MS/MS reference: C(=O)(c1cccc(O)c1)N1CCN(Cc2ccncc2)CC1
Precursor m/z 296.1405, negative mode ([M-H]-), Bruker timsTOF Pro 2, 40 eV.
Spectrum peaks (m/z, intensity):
121.030/0.02
136.039/0.05
146.024/0.04
148.040/0.12
160.039/0.06
161.048/0.03
203.084/1.00
296.140/0.14
CCS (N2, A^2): 182.9
